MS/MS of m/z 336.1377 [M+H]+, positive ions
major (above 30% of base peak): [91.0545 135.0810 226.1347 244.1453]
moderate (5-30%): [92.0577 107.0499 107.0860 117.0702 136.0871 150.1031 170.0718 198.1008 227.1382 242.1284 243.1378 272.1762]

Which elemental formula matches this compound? C16H21N3O3S. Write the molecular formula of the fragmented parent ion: C16H22N3O3S+. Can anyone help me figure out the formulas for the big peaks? 135.0810 C9H11O+, 117.0702 C9H9+, 107.0860 C8H11+, 107.0499 C7H7O+, 91.0545 C7H7+. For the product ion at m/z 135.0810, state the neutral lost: C7H11N3O2S. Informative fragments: 91.0545 = benzyl/tropylium. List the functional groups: sulfone, benzene ring. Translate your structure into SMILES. CCOc1ccccc1CS(=O)(=O)c1nnc2n1CCCCC2. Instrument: Bruker timsTOF Pro 2. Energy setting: 40 eV. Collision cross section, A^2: 172.0.
